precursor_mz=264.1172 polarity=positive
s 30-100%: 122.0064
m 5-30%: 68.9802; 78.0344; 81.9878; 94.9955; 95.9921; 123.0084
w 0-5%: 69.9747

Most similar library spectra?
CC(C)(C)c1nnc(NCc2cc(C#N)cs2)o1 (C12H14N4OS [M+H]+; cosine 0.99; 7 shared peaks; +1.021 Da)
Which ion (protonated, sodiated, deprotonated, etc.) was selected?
[M+H]+
Top-ranked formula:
C13H17N3OS
Translate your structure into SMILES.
CCC(=O)N1CCC(NCc2cc(C#N)cs2)C1
Instrument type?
Bruker timsTOF Pro 2
Which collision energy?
60 eV
CCS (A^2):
156.5
